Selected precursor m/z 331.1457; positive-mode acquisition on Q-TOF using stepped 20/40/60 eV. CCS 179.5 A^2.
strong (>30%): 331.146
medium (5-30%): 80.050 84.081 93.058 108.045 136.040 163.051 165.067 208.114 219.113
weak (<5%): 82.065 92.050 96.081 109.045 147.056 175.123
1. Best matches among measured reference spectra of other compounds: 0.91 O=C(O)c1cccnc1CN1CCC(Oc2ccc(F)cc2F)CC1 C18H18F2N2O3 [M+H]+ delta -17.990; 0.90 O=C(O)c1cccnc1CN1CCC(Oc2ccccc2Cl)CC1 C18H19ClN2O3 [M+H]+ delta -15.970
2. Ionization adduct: [M+H]+
3. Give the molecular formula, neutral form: C18H19FN2O3
4. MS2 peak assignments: 219.113 C12H15N2O2+, 208.114 C12H15FNO+, 136.040 C7H6NO2+, 108.045 C6H6NO+, 93.058 C6H7N+, 92.050 C6H6N+, 84.081 C5H10N+, 80.050 C5H6N+
5. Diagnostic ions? 109.045 = fluorobenzyl; 84.081 = tetrahydropyridinium (piperidine type)
6. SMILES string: O=C(O)c1cccnc1CN1CCC(Oc2ccc(F)cc2)CC1
